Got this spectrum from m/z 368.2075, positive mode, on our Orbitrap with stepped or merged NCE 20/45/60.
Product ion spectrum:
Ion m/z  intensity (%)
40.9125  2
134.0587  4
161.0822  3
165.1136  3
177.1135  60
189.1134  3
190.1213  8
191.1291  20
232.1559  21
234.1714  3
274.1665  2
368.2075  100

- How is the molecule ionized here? [M+H]+
- What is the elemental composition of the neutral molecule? C20H25N5O2
- MS2 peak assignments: 232.1559 C12H18N5+, 191.1291 C10H15N4+, 190.1213 C10H14N4+, 177.1135 C9H13N4+, 134.0587 C6H6N4+
- Title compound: 1-(4-{2-ETHYL-2H,3H-IMIDAZO[1,2-C]PYRIMIDIN-7-YL}PIPERAZIN-1-YL)-2-PHENOXYETHAN-1-ONE
- Any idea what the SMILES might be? C1(N2CCN(C(=O)COc3ccccc3)CC2)=CC2=NC(CC)CN2C=N1
